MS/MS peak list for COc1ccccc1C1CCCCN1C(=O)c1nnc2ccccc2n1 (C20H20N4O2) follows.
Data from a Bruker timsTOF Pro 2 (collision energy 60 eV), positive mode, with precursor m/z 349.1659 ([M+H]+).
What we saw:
DOMINANT (over 30%): 91.055 [C7H7+]; 102.034
INTERMEDIATE (5 to 30%): 75.024 [C6H3+]; 77.040 [C6H5+]; 115.055 [C9H7+]; 117.070 [C9H9+]; 121.065 [C8H9O+]; 130.041 [C7H4N3+]; 131.049 [C9H7O+]; 132.057 [C7H6N3+]; 145.066 [C10H9O+]
MINOR (up to 5%): 128.063 [C10H8+]
CCS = 178.3
